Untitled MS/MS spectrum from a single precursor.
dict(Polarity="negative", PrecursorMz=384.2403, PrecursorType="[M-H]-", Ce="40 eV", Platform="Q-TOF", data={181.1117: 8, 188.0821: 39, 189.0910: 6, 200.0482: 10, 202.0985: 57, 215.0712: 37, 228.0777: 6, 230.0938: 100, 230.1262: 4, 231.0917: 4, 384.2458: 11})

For [M-H]- the neutral molecule weighs 384.2403 + 1.0073 = 385.2476.
32 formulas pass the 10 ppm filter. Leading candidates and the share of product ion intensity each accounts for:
C21H31N5O2 -0.5 ppm, 97%
C16H32ClN9 +1.7 ppm, 79%
C16H34F3N5S -2.9 ppm, 82%
C21H31N5O2 (-0.5 ppm, RDBE 9) gives the best fit to the product ions.
Fragment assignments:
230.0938 C12H12N3O2-, loss of C9H18N2
228.0777 C12H10N3O2-, loss of C9H20N2
215.0712 C11H9N3O2-, loss of C10H21N2
202.0985 C11H12N3O-, loss of C10H18N2O
188.0821 C10H10N3O-, loss of C11H20N2O
Putative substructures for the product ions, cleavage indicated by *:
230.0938 *C(=O)CCc1c(C)c2c(C)nn(C)c2[nH]c1=O
202.0985 *CCc1c(C)c2c(C)nn(C)c2[nH]c1=O
188.0821 *Cc1c(C)c2c(C)nn(C)c2[nH]c1=O
Solution: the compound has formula C21H31N5O2 and SMILES Cc1c(CCC(=O)N2CCC(CN3CCCC3)C2)c(=O)[nH]c2c1c(C)nn2C.
